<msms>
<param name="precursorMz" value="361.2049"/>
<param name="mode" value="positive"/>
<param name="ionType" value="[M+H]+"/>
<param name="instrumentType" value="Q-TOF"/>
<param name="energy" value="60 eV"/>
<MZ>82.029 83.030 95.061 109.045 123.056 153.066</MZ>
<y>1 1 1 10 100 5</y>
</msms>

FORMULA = C19H25FN4O2
GROUPS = amide, methoxy, tertiary amine, benzene ring, pyrazole, aryl fluoride
SMILES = COCc1nn(C)cc1C(=O)N1CCCN(Cc2ccc(F)cc2)CC1
